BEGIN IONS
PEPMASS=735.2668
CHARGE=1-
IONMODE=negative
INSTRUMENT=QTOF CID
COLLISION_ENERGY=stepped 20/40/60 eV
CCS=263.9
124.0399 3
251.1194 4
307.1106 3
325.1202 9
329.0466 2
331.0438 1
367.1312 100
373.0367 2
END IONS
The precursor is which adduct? [2M-H]-. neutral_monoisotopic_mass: 368.1372. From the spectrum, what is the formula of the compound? C20H20N2O5. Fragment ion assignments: 367.1312 C20H19N2O5-, 325.1202 C18H17N2O4-, 251.1194 C16H15N2O-. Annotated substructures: ester, amide, carbamate, benzene ring. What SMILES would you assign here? C(C)(=O)OCCc1cccc(NC(=O)c2cccc(N3CCOC3=O)c2)c1.
